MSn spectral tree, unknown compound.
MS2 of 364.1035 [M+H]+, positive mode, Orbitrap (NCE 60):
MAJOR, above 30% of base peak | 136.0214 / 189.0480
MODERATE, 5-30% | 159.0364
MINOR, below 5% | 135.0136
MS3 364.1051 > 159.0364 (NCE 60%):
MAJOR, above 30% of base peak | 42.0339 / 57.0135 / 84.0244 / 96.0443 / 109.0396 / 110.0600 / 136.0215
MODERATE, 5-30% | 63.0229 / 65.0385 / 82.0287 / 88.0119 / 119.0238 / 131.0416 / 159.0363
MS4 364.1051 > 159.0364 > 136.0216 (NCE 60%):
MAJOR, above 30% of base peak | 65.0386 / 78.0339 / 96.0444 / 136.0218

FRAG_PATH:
C16H16F2N5OS+ -(C10H11N3S)-> C6H5F2N2O+
- Best-fit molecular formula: C16H15F2N5OS
- Proposed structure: Cn1ncc(C(=O)NCCc2nc(-c3ccccn3)cs2)c1C(F)F
